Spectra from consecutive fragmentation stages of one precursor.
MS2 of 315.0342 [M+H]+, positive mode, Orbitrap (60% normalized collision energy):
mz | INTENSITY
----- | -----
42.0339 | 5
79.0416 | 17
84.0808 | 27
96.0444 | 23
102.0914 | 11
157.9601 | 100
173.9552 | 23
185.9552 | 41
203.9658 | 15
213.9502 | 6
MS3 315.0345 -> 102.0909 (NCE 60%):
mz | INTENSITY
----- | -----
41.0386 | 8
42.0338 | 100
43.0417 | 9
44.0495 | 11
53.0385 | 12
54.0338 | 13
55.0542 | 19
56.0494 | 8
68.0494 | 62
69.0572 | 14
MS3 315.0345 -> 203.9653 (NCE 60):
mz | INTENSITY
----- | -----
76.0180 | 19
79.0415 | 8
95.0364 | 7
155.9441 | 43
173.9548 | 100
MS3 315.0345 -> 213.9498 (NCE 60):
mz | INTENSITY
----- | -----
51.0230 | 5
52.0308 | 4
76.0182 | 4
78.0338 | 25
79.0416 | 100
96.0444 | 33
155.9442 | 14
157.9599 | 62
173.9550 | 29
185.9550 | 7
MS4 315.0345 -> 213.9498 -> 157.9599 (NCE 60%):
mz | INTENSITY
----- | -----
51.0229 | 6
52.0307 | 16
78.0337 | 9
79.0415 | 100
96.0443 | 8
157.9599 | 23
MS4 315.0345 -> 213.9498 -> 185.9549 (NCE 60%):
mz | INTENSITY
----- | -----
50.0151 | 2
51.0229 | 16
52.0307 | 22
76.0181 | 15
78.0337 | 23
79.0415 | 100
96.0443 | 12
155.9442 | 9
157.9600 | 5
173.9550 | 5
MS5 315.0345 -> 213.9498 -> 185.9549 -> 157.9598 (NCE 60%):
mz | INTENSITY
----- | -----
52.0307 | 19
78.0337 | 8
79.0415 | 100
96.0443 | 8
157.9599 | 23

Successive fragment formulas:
C12H16BrN2O3+ -(C7H4BrNO2)-> C5H12NO+
C12H16BrN2O3+ -(C5H11NO)-> C7H5BrNO2+ -(C2O2)-> C5H5BrN+
C12H16BrN2O3+ -(C5H11NO)-> C7H5BrNO2+ -(CO)-> C6H5BrNO+ -(CO)-> C5H5BrN+
From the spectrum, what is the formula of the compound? C12H15BrN2O3
Putative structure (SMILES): CCC1(O)CN(C(=O)Cn2cc(Br)ccc2=O)C1
